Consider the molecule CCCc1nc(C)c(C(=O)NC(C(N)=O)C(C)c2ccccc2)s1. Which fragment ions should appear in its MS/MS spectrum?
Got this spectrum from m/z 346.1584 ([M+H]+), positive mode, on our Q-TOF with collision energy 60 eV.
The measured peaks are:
tall, 30-100% | 113.030 [C5H7NS+]
medium, 5-30% | 70.066 [C4H8N+]	70.996	72.003	87.027	112.022 [C5H6NS+]	115.055 [C9H7+]	117.070 [C9H9+]	134.097 [C9H12N+]	140.017 [C6H6NOS+]	140.054 [C7H10NS+]	141.061 [C7H11NS+]	142.069 [C7H12NS+]	168.048 [C8H10NOS+]
short, 0-5% | 73.011	98.990	100.022 [C4H6NS+]	132.081 [C9H10N+]	133.089 [C9H11N+]	195.059 [C9H11N2OS+]
